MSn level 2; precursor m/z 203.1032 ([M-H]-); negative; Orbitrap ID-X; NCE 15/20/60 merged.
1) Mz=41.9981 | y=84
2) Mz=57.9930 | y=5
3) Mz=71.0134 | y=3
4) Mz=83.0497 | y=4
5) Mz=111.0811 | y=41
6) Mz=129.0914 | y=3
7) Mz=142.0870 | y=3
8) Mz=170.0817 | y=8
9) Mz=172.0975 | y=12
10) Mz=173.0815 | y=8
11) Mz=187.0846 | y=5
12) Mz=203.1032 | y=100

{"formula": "C8H16N2O4", "fragments": "187.0846 C8H13NO4-; 172.0975 C8H14NO3-; 170.0817 C8H12NO3-; 111.0811 C7H11O-; 83.0497 C5H7O-; 71.0134 C3H3O2-; 57.9930 CNO2-; 41.9981 CNO-", "rdbe": "2", "class": "Organic acids and derivatives > Carboxylic acids and derivatives > Carboxylic acid derivatives", "smiles": "O=C(CCCCCCC(=O)NO)NO", "name": "Suberohydroxamic acid"}
